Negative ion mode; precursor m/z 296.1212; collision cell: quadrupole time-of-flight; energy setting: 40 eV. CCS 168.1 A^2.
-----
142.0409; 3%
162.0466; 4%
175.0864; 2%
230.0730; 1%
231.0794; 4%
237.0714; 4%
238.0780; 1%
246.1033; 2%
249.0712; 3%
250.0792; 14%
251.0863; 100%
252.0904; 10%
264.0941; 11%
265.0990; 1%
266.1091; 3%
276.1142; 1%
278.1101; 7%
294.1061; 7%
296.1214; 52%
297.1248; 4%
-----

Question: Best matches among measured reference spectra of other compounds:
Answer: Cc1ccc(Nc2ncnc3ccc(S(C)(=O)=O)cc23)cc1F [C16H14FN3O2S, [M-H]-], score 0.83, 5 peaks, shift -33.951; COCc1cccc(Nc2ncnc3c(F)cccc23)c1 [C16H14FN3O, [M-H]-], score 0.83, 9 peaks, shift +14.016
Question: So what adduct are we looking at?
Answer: [M-H]-
Question: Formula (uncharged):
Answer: C17H16FN3O
Question: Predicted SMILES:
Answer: c1c(CCCO)cccc1Nc1ncnc2c(F)cccc12
